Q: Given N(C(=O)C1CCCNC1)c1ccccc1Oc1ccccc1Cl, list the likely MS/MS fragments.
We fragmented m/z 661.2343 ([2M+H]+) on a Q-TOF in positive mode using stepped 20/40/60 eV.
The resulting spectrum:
331.1216 100 C18H20ClN2O2+
84.0804 29 C5H10N+
112.0741 18 C6H10NO+
222.0548 3 C14H8NO2+
232.0558 3
